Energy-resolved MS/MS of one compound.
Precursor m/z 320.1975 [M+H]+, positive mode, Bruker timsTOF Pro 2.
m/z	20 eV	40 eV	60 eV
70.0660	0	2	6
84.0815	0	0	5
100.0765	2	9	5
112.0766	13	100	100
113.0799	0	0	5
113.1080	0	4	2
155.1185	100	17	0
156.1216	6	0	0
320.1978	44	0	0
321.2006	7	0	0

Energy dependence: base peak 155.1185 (C8H15N2O+) at low CE -> 112.0766 (C6H10NO+) at high CE.
Q: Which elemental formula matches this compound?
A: C17H25N3O3
Q: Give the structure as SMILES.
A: COc1cccc(NC(=O)CCN2CCCN(C(C)=O)CC2)c1
Q: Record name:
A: 3-(4-acetyl-1,4-diazepan-1-yl)-N-(3-methoxyphenyl)propanamide
